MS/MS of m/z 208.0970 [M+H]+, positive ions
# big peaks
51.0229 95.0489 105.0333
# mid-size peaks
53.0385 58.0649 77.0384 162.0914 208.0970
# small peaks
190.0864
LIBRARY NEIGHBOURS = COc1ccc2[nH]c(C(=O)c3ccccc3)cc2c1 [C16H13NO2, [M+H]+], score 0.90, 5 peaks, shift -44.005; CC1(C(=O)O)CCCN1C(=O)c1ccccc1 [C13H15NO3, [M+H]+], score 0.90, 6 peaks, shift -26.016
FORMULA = C11H13NO3
NEUTRAL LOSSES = CH2O2 (formic acid (or H2O + CO)) to 162.0914
GROUPS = carboxylic acid; amide; benzene ring
NAME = N-benzoyl-2-methylalanine
SMILES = C(C)(C)(NC(=O)c1ccccc1)C(=O)O
INSTRUMENT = Orbitrap ID-X, MSn scans merged into one pseudo-MS2
COLLISION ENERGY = NCE 15/20/40/60 merged
